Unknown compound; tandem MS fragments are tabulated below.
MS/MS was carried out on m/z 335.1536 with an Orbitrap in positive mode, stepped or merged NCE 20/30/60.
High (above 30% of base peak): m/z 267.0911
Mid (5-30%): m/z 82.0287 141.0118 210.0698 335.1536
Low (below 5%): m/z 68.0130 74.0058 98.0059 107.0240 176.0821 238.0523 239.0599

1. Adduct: [M+H]+
2. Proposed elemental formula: C16H22N4O2S
3. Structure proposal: c1(=O)c2c(SC3CCCC3)nc(CCC)nc2n(C)c(=O)n1C
